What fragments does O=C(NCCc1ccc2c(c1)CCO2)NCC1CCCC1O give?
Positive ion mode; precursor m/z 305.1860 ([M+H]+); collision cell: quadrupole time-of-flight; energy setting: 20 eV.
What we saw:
BIG PEAKS (over 30%): 98.097 [C6H12N+], 116.107 [C6H14NO+], 147.081 [C10H11O+], 164.108 [C10H14NO+], 287.176 [C17H23N2O2+], 305.186 [C17H25N2O3+]
